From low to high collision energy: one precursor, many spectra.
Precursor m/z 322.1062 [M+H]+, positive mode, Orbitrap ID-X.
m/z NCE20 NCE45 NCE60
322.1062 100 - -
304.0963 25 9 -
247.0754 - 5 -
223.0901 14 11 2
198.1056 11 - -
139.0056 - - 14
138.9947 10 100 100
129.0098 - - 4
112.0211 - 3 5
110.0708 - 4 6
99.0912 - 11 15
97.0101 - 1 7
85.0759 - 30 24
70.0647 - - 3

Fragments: 304.0963 C14H15ClN5O+
Formula: C14H16ClN5O2
Smiles: COc1nc(CNC(=O)c2ccccc2Cl)nc(N(C)C)n1
